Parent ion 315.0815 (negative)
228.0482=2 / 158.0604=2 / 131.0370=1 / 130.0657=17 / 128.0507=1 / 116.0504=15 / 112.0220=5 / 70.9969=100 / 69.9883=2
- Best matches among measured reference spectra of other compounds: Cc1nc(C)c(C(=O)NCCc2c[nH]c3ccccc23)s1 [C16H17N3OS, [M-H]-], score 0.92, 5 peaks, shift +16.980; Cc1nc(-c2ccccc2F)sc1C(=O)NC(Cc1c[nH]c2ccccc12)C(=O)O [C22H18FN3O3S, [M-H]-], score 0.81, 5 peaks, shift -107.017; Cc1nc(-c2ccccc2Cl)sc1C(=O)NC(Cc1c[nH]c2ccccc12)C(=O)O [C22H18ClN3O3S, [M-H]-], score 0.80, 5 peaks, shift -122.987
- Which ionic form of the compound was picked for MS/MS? [M-H]-
- Molecular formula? C16H16N2O3S
- Major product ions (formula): 130.0657 C9H8N-, 116.0504 C8H6N-, 112.0220 C5H6NS-
- Structure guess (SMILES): Cc1nc(C)c(C(=O)N2CC(CC(=O)O)c3ccccc32)s1
- Instrument: Bruker timsTOF Pro 2
- Energy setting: 60 eV
- Collision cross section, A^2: 180.9
